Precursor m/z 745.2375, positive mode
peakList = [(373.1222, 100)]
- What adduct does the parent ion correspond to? [2M+H]+
- Chemical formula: C19H20N2O4S
- Which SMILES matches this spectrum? CN(Cc1ccc(C(=O)O)cc1)C(=O)C1CC(=O)N(C)C1c1cccs1
- Instrument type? Bruker timsTOF Pro 2
- CE: 20 eV
- CCS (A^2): 265.9
